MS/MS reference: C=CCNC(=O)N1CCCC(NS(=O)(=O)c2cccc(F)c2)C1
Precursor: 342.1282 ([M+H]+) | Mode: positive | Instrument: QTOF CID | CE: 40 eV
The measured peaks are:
#m/z (Th)	rel. int.	Annotation
82.066	0.05	C5H8N+
84.081	1.00	C5H10N+
95.029	0.88	C6H4F+
123.035	0.03
125.072	0.16
158.992	0.28	C6H4FO2S+
188.017	0.04
242.064	0.04
